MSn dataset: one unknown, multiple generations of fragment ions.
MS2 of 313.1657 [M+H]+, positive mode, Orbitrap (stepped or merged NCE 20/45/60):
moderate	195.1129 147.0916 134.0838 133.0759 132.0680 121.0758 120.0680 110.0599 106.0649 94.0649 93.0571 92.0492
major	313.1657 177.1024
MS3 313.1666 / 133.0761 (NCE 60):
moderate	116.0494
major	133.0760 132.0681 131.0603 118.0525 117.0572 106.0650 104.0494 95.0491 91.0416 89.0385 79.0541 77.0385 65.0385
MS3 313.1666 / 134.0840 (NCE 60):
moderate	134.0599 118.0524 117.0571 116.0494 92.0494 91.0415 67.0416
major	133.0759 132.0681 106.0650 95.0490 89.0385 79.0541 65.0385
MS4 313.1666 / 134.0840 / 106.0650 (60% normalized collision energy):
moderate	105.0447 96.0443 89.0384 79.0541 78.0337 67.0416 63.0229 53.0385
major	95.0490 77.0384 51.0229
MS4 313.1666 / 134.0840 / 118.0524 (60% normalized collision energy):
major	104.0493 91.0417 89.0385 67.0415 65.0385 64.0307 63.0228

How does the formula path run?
C17H21N4O2+, minus C9H12N2O2 gives C8H9N2+
C17H21N4O2+, minus C9H11N2O2 gives C8H10N2+, minus CH2N gives C7H8N+
C17H21N4O2+, minus C9H11N2O2 gives C8H10N2+, minus CH4 gives C7H6N2+
Question: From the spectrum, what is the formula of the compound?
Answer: C17H20N4O2
Question: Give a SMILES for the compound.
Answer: Cc1cccc(C(=O)NCc2cccc(N3CCOCC3)n2)n1
